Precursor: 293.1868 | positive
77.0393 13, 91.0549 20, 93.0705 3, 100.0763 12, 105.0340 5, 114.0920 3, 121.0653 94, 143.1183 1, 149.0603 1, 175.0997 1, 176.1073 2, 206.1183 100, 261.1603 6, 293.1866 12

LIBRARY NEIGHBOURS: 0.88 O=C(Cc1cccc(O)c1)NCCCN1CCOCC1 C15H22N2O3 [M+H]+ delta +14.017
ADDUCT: [M+H]+
FORMULA: C16H24N2O3
FRAGMENTS: 206.1183 C12H16NO2+, 121.0653 C8H9O+, 91.0549 C7H7+
NEUTRAL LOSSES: C4H9NO (morpholine) to 206.1183
DIAGNOSTIC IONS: 100.0763 = methylene-morpholinium, 91.0549 = benzyl/tropylium, 77.0393 = phenyl
SMILES: COC(C(=O)N(C)CCN1CCOCC1)c1ccccc1
NAME: 2-methoxy-N-methyl-N-[2-(morpholin-4-yl)ethyl]-2-phenylacetamide
INSTRUMENT: Bruker timsTOF Pro 2
COLLISION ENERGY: 20/40/60 eV combined
CCS: 167.0
